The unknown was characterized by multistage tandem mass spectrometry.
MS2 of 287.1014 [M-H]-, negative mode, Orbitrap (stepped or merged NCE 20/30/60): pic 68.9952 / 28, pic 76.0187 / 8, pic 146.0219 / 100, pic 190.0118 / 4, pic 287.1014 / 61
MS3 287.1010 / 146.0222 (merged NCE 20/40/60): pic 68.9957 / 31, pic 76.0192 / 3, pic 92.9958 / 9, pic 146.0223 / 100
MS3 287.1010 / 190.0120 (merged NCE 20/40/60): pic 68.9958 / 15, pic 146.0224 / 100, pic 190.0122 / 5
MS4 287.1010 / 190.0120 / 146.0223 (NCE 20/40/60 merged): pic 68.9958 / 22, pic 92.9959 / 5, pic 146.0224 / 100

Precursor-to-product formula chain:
C13H14F3N2O2-, minus C7H11NO2 gives C6H3F3N-
1. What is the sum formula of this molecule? C13H15F3N2O2
2. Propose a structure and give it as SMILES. C(NC(=O)c1ccc(C(F)(F)F)nc1)C1CCCOC1
